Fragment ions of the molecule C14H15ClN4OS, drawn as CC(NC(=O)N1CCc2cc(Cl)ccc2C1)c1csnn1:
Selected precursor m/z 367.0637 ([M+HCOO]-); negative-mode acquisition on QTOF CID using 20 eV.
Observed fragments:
strong (>30%): 209.049 [C10H10ClN2O-] 293.053 82.997
medium (5-30%): 250.047
CCS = 184.7
